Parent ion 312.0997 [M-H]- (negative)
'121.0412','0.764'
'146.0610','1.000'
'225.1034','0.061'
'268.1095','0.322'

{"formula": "C16H15N3O4", "neutral_losses": "CO2 (carbon dioxide) to 268.1095", "smiles": "NC(=O)C(Cc1ccccc1)NC(=O)c1cccc(C(=O)O)n1", "instrument": "Bruker timsTOF Pro 2", "collision_energy": "20 eV", "ccs": "172.9"}
